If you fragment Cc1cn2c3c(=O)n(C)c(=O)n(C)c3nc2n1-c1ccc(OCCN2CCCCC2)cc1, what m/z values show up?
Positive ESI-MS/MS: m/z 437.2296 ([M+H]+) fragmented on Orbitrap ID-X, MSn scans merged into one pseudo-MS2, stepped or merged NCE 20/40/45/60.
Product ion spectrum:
Intense (> 30 %): [84.0807 [C5H10N+], 112.1120 [C7H14N+], 437.2294 [C23H29N6O3+]]
Moderate (5–30 %): [41.0386 [C3H5+], 56.0494 [C3H6N+], 69.0698 [C5H9+], 85.0884 [C5H11N+], 269.1035, 326.1248 [C16H16N5O3+]]
Faint (≤ 5 %): [55.0542 [C4H7+], 241.1088, 325.1171 [C16H15N5O3+]]
